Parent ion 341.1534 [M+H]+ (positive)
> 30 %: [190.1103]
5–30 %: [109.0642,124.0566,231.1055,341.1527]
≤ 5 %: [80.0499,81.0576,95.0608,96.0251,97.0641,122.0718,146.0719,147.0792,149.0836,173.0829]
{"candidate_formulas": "C17H17FN6O (+3.9 ppm), C12H24N2O9 (-6.0 ppm), C12H26ClN4O3P (+8.9 ppm), C11H22F2N6O2S (-9.3 ppm); 58 CHNOPSFCl formulas within 10 ppm", "formula": "C17H17FN6O", "smiles": "C(CC(=O)Nc1cc(C)nn1-c1ccc(C)nn1)c1cncc(F)c1", "instrument": "Bruker timsTOF Pro 2", "collision_energy": "20/40/60 eV combined"}
